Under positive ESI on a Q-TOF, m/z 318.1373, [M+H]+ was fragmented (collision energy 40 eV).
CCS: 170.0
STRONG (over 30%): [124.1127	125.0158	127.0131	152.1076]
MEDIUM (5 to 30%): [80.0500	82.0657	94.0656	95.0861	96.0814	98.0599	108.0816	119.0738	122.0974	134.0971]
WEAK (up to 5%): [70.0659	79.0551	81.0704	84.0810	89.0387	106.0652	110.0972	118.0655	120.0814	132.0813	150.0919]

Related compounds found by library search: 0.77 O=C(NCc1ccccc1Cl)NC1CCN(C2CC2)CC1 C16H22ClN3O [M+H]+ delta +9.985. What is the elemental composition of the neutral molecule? C17H20ClN3O. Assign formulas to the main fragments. 125.0158 C7H6Cl+; 124.1127 C8H14N+; 122.0974 C8H12N+. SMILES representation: Clc1ccc(Cc2noc(C3CCN(C4CC4)CC3)n2)cc1.
